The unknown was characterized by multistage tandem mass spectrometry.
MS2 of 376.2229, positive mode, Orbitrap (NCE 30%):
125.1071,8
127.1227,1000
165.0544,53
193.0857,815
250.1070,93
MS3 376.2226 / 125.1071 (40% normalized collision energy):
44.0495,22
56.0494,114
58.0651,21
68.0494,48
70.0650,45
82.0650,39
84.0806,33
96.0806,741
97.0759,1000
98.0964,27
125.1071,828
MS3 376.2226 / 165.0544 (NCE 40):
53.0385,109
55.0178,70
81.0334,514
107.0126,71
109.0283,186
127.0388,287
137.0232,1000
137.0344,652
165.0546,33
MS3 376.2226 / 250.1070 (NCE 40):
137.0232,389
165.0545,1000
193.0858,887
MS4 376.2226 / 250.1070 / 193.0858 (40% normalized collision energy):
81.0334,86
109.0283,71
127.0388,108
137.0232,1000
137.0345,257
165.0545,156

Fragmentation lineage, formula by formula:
C20H30N3O4+, minus C13H17NO4 gives C7H13N2+
C20H30N3O4+, minus C11H21N3O gives C9H9O3+
C20H30N3O4+, minus C7H14N2 gives C13H16NO4+, minus C2H3NO gives C11H13O3+
Precursor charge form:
[M+H]+
From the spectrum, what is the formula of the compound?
C20H29N3O4
Tentative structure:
CCOc1ccc(C(=O)NCC(=O)N2CCN3CCCC3C2)cc1OCC
